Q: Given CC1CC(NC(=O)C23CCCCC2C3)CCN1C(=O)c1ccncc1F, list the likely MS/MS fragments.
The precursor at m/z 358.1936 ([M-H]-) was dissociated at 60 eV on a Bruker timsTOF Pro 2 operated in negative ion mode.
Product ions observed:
164.1073	189	C10H14NO-
138.0910	65	C8H12NO-
109.0662	22	C7H9O-
96.0262	999	C5H3FN-
76.0201	166
CCS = 192.2
